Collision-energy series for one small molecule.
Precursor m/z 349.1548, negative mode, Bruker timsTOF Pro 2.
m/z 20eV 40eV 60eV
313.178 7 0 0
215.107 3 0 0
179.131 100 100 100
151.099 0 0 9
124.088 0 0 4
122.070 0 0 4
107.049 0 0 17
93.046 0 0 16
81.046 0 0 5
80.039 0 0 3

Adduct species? [M+Cl]-. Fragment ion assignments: 179.131 C9H15N4-; 93.046 C5H5N2-. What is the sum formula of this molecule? C16H22N6O. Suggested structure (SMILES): CCN1CCN(C(=O)Nc2cncc(C)c2)CC1c1ncc[nH]1. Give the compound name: 4-ethyl-3-(1H-imidazol-2-yl)-N-(5-methylpyridin-3-yl)piperazine-1-carboxamide.
